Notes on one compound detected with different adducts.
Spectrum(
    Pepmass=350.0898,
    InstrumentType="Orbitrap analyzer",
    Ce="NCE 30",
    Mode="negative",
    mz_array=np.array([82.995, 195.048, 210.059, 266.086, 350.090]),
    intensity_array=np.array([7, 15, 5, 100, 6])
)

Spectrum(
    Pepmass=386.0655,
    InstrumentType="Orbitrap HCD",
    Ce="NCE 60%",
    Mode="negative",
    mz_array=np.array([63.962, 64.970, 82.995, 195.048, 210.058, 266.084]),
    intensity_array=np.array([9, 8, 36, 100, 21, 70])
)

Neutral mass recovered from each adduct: 351.0971 from 350.0898 as [M-H]-, 351.0961 from 386.0655 as [M+Cl]-.
Top-ranked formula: C17H21NO3S2. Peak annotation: from the [M+Cl]- precursor, 266.084 C13H16NO3S-; 82.995 C4H3S-; 64.970 HO2S-; 63.962 O2S-. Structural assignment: CC(O)(CNS(=O)(=O)c1ccc2c(c1)CCCC2)c1cccs1.
